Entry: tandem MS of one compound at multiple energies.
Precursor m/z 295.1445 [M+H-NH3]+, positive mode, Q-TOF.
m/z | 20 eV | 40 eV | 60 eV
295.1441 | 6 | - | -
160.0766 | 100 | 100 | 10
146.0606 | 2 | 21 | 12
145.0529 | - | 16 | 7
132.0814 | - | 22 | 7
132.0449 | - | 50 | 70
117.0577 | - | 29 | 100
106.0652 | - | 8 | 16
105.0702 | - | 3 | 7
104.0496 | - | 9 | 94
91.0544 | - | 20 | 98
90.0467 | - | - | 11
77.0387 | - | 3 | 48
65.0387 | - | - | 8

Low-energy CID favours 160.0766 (C10H10NO+), whereas high-energy CID favours 117.0577 (C8H7N+).
Q: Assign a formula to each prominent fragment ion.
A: 160.0766 C10H10NO+; 146.0606 C9H8NO+; 145.0529 C9H7NO+; 132.0814 C9H10N+; 132.0449 C8H6NO+; 117.0577 C8H7N+; 106.0652 C7H8N+; 104.0496 C7H6N+
Q: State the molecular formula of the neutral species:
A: C18H21N3O2
Q: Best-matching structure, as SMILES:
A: CCN(C(=O)CNc1cccc(C)c1C(N)=O)c1ccccc1
